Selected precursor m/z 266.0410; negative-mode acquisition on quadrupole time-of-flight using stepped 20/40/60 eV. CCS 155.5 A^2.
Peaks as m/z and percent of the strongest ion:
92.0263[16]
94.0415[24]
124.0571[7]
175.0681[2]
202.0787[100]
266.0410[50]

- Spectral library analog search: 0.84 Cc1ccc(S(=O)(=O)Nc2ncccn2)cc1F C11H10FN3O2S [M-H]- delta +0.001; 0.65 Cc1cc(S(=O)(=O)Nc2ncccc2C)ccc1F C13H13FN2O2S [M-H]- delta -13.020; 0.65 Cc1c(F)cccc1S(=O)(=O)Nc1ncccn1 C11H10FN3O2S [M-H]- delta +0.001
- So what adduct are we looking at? [M-H]-
- Which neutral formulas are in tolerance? C11H10FN3O2S (+1.9 ppm), C9H15FNO3PS (-4.3 ppm), C10H15ClFNO2S (-5.0 ppm); 32 CHNOPSFCl formulas within 10 ppm
- Predicted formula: C11H10FN3O2S
- what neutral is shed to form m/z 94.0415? C7H5FO2S
- Index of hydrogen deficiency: 8
- Putative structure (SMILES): Cc1cc(F)cc(S(=O)(=O)Nc2ncccn2)c1
- Putative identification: 3-fluoro-5-methyl-N-(pyrimidin-2-yl)benzene-1-sulfonamide
